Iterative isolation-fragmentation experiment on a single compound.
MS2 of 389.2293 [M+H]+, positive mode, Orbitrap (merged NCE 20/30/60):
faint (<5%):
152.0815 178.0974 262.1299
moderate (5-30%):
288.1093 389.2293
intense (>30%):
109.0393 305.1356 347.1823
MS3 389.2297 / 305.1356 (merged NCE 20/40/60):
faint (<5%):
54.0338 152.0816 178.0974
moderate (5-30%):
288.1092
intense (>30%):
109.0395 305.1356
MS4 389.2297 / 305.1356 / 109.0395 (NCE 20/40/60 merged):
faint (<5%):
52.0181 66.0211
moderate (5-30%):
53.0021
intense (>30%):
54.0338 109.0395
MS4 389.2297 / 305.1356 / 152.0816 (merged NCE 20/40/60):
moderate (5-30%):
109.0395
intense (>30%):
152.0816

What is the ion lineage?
C19H29N6O3+, minus C6H12 gives C13H17N6O3+, minus C8H12N4O2 gives C5H5N2O+
C19H29N6O3+, minus C6H12 gives C13H17N6O3+, minus C6H7N3O2 gives C7H10N3O+
Question: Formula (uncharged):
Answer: C19H28N6O3
Question: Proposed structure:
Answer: CC(C)n1c(N2CCN(C(=O)c3ccnn3C)CC2)cc(=O)n(C(C)C)c1=O
